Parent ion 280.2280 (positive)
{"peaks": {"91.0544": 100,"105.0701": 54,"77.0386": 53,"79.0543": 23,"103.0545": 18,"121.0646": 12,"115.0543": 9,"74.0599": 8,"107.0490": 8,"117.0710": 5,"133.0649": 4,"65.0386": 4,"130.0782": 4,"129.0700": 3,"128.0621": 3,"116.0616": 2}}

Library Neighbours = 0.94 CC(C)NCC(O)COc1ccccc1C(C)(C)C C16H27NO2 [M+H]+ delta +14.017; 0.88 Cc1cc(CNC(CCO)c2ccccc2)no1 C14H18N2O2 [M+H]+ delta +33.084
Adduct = [M+H]+
Formula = C17H29NO2
Precursor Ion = C17H30NO2+
Diagnostic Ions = 77.0386 = phenyl
Rdbe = 4
Name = 1-(tert-butylamino)-3-(2-tert-butylphenoxy)propan-2-ol
Smiles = CC(C)(C)NCC(O)COc1ccccc1C(C)(C)C
Instrument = Bruker timsTOF Pro 2
Collision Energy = 60 eV
Ccs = 168.5
